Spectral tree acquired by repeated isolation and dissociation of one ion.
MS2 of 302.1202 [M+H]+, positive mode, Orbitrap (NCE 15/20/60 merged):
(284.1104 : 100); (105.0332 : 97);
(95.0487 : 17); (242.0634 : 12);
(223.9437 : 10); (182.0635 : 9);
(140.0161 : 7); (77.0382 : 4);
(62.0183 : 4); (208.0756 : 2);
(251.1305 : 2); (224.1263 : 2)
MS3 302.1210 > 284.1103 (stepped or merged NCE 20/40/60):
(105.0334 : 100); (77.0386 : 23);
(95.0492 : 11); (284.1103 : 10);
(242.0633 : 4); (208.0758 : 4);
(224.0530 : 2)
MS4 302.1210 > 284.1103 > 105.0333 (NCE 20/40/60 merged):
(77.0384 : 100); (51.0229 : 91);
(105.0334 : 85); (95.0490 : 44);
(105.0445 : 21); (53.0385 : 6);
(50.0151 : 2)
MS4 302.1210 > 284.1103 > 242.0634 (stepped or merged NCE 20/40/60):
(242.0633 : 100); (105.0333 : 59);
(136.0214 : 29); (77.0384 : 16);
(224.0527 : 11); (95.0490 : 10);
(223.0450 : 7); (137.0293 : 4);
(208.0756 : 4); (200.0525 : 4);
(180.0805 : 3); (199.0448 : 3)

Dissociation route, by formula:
C17H20NO2S+ -(H2O)-> C17H18NOS+ -(C10H13NS)-> C7H5O+
C17H20NO2S+ -(H2O)-> C17H18NOS+ -(C3H6)-> C14H12NOS+
Formula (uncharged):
C17H19NO2S
Inferred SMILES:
CC(C)n1cccc(C(O)CC(=O)c2ccccc2)c1=S
